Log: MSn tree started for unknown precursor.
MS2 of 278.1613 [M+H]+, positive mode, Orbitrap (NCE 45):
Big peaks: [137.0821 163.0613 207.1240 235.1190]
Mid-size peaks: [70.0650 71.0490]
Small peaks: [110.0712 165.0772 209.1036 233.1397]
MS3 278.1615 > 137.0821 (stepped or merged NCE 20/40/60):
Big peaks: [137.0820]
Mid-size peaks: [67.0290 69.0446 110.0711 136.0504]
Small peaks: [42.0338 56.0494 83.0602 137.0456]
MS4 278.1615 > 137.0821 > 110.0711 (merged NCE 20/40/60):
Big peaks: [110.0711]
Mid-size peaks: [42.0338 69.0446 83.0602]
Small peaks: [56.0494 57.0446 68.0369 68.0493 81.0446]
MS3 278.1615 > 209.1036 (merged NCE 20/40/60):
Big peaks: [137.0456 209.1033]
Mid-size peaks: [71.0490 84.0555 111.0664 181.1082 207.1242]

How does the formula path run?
C13H20N5O2+ -(C7H11NO2)-> C6H9N4+ -(CHN)-> C5H8N3+
C13H20N5O2+ -(C4H7N)-> C9H13N4O2+
From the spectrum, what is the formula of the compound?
C13H19N5O2
What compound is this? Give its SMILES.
C1COC(C(=O)Nc2cnc(N3CCNCC3)nc2)C1
